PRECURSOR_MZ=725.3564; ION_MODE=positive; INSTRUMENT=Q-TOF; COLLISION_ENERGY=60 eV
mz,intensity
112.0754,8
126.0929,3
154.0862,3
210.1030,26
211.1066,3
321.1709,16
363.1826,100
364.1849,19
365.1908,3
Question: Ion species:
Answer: [2M+H]+
Question: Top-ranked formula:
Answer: C21H22N4O2
Question: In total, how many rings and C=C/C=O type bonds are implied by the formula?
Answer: 13
Question: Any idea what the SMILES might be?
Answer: c1cc(NC(=O)C2CCCN(C(C)=O)C2)cc(-c2nc3ccccc3[nH]2)c1
